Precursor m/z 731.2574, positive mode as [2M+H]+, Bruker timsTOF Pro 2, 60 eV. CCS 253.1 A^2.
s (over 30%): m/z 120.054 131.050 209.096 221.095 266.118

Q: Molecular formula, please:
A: C19H18F3NO3
Q: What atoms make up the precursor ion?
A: C38H37F6N2O6+
Q: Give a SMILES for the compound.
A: O=C(NCc1cccc(COCC(F)(F)F)c1)C1COc2ccccc21
